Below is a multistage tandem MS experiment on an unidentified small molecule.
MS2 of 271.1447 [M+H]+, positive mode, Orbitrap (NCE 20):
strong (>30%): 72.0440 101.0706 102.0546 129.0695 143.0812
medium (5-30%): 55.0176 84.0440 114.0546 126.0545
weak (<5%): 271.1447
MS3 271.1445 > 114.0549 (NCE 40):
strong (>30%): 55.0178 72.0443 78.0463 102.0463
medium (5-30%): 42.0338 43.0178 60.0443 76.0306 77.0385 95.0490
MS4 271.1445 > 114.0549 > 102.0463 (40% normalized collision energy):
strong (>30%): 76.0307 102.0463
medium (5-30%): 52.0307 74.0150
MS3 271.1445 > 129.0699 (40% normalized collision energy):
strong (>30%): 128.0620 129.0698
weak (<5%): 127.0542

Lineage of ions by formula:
C16H19N2O2+ -(C11H11N)-> C5H8NO2+
C16H19N2O2+ -(C6H10N2O2)-> C10H9+
FORMULA: C16H18N2O2
SMILES: c1cccc2c1C1CCC2N1C(=O)C1CN(C(C)=O)C1
